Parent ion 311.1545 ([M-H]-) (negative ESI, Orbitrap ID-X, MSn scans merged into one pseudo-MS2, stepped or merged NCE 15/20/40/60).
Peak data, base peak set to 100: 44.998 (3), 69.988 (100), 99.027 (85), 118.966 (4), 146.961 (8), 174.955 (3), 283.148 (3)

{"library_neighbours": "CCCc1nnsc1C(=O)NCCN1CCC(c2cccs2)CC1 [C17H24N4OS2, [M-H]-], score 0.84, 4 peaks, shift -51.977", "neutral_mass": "312.1620", "formula": "C14H24N4O2S", "smiles": "CCCc1nnsc1C(=O)NC1CCN(CCOC)CC1"}
